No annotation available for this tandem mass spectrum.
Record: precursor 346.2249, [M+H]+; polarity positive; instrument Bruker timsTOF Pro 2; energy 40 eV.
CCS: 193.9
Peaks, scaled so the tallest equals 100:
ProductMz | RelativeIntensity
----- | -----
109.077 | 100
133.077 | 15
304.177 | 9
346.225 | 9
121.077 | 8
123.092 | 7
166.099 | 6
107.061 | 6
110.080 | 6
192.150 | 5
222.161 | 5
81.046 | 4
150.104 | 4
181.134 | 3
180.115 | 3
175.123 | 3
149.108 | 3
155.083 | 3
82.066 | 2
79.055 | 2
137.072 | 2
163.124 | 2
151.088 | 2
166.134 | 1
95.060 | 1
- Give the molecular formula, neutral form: C18H27N5O2
- Compound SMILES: Cc1cc(C)n(CC(=O)N2CC(CO)C(c3cnn(C(C)C)c3)C2)n1
